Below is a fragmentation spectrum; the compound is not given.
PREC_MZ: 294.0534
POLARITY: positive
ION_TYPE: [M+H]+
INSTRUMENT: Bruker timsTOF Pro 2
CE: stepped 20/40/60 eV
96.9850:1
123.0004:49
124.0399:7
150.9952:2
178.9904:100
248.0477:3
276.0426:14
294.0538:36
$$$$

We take [M+H]+, so the intact neutral weighs 294.0534 - 1.0073 = 293.0461 Da.
formula_candidates=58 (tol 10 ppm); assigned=C14H12ClNO4; error=+2.2 ppm; rdbe=9
Subformula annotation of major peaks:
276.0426 C14H11ClNO3+, loss of water (H2O)
178.9904 C9H4ClO2+, loss of C5H9NO2
124.0399 C6H6NO2+, loss of C8H7ClO2
123.0004 C7H4Cl+, loss of C7H9NO4
Fragmentation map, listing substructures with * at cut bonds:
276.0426 *C(=O)C1CCN(C(=O)c2cc3cccc(Cl)c3o2)C1
178.9904 *C(=O)c1cc2cccc(Cl)c2o1
124.0399 *C(=O)C1CCN(C(*)=O)C1
Structure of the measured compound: 1-(7-chloro-1-benzofuran-2-carbonyl)pyrrolidine-3-carboxylic acid, C14H12ClNO4, O=C(O)C1CCN(C(=O)c2cc3cccc(Cl)c3o2)C1.
